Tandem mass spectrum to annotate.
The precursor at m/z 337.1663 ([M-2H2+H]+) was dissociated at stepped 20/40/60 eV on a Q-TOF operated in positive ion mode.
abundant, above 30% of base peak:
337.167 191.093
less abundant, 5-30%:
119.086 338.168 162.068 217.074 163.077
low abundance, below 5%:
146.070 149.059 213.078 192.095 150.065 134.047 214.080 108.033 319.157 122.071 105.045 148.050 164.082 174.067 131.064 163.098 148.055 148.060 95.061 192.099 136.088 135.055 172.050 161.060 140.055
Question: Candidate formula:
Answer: C19H24N4O2
Question: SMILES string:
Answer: Cc1ccc(C)c(CC(=O)NC2CCC(=O)NC2c2cncn2C)c1
